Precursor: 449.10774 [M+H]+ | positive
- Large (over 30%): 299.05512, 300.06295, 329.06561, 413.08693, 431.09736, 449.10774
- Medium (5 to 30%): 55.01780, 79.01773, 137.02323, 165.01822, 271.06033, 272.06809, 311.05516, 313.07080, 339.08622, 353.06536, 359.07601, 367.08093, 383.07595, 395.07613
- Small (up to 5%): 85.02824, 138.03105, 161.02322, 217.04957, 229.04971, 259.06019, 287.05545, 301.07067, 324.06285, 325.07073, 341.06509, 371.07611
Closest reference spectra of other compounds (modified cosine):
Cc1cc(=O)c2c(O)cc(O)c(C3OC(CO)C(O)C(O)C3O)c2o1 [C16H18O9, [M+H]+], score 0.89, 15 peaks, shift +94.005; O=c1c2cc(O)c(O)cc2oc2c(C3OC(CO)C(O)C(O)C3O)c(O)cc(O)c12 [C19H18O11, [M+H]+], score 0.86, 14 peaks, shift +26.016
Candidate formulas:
C21H20O11 (-0.2 ppm), C17H24F4O5S2 (+0.7 ppm), C18H17F5N4O2S (+2.7 ppm); 168 CHNOPSFCl formulas within 5 ppm
Neutral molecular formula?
C21H20O11
Fragment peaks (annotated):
329.06561 C17H13O7+, 300.06295 C16H12O6+, 299.05512 C16H11O6+
Mass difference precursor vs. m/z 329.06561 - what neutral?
C4H8O4
Functional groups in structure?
phenol, alcohol, benzene ring
SMILES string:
O=c1cc(-c2ccc(O)c(O)c2)oc2c(C3OC(CO)C(O)C(O)C3O)c(O)cc(O)c12
Substance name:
Orientin
Producer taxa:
Passiflora incarnata, Vitex polygama, Trollius chinensis, among others
MS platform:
Orbitrap ID-X, MSn scans merged into one pseudo-MS2
CE:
merged NCE 20/30/40/60
